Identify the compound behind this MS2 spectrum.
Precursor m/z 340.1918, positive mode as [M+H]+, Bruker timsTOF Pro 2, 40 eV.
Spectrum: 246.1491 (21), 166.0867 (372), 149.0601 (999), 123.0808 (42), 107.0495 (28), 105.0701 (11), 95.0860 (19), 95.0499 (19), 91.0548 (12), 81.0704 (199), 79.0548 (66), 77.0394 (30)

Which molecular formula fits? C21H25NO3
Q: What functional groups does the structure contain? amide; benzene ring; furan
Q: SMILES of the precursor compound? c1(C(=O)NC2CCC(Oc3ccccc3)CC2)occ2c1CCCC2
